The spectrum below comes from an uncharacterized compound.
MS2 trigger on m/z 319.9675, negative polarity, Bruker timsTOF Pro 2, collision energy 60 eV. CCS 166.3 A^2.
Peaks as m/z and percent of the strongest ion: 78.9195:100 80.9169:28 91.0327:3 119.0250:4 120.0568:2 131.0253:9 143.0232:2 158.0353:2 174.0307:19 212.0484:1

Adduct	[M-H]-
Formula	C12H8BrN3O3
Smiles	O=C(Nc1ccc2[nH]c(=O)[nH]c2c1)c1ccc(Br)o1
Name	5-bromo-N-(2-oxo-1,3-dihydrobenzimidazol-5-yl)furan-2-carboxamide
